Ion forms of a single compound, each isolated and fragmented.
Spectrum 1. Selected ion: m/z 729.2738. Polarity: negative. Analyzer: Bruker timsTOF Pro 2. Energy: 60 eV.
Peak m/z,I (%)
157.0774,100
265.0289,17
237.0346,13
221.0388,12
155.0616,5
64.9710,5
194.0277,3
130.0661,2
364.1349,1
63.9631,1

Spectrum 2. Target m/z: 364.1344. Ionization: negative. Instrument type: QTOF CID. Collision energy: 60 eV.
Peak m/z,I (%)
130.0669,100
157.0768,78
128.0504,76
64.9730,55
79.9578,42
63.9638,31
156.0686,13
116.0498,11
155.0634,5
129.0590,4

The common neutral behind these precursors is 365.1405 from 729.2738 as [2M-H]-, 365.1417 from 364.1344 as [M-H]-.
formula: C17H23N3O4S
fragments: from the [2M-H]- precursor, 265.0289 C11H9N2O4S-; 221.0388 C10H9N2O2S-; 157.0774 C10H9N2-; 155.0616 C10H7N2-; 64.9710 HO2S-
smiles: CC1CCN(S(=O)(=O)NC(Cc2c[nH]c3ccccc23)C(=O)O)CC1
